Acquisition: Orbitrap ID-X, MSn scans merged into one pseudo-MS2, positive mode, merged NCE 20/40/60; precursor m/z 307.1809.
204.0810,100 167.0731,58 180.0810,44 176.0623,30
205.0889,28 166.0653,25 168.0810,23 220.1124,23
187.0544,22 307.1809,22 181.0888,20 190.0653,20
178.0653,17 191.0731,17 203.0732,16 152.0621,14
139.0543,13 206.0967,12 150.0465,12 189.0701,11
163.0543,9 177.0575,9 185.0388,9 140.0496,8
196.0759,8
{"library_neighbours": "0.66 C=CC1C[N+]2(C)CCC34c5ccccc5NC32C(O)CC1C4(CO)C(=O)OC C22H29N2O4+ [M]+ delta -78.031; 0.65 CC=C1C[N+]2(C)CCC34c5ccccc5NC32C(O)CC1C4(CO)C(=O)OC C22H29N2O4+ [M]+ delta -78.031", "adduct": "[M+H]+", "formula": "C20H22N2O", "fragments": "205.0889 C15H11N+; 204.0810 C15H10N+; 180.0810 C13H10N+; 167.0731 C12H9N+; 166.0653 C12H8N+", "np_class": "Alkaloids > Tryptophan alkaloids", "smiles": "N1(C)CC2(C=C)C3CC4OCC3C1CC21C4=Nc2ccccc21", "name": "Koumine", "reported_from": "Gelsemium elegans"}
